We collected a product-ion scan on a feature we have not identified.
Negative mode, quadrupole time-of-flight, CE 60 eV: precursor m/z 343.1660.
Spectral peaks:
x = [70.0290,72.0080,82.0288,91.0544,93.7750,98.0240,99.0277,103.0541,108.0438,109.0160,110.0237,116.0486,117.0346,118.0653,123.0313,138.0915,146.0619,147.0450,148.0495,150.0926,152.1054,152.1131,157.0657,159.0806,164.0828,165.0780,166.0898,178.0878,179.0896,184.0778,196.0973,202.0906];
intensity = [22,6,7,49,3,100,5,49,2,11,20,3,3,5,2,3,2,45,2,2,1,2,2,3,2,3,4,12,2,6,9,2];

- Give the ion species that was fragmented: [M-H]-
- Neutral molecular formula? C19H24N2O4
- Suggested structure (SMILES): c1ccccc1CC(NC(=O)C1CC(=O)N(C2CCCC2)C1)C(=O)O
